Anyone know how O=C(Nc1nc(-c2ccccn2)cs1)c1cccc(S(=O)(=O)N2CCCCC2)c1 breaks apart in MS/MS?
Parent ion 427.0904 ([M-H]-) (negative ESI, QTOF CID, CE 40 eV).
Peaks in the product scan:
(134.0075 3.6) / (148.0440 6.8) / (175.0215 8.2) / (176.0058 3.9) / (202.0074 2.1) / (246.0681 3.0) / (251.0540 9.1) / (252.0372 4.2) / (268.0474 2.2) / (278.0404 42.2) / (279.0479 100.0) / (292.0778 21.9) / (323.0534 4.7) / (427.0908 95.0)
CCS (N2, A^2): 206.6
